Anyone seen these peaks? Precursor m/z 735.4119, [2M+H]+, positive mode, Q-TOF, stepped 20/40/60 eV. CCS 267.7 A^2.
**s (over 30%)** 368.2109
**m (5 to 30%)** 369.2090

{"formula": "C20H25N5O2"}
